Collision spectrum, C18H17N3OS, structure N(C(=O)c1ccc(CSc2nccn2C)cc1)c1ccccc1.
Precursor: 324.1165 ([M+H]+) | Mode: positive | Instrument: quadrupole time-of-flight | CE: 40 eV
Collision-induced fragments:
mass | Abund
89.0389 | 0.08
90.0467 | 0.33
114.0251 | 0.05
118.0416 | 1.00
155.0862 | 0.06
165.0702 | 0.04
167.0733 | 0.13
180.0812 | 0.04
181.0890 | 0.04
182.0970 | 0.58
210.0922 | 0.10
CCS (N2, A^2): 180.0
